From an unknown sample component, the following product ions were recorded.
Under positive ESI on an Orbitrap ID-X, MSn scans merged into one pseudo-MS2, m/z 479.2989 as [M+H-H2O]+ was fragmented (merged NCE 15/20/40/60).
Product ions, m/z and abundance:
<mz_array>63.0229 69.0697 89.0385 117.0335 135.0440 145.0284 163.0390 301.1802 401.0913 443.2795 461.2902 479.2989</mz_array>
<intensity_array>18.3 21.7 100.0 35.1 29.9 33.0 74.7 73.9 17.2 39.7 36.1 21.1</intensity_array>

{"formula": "C27H44O8", "smiles": "CC(O)(CO)CCC(O)C(C)(O)C1CCC2(O)C3=CC(=O)C4CC(O)C(O)CC4(C)C3CCC12C"}
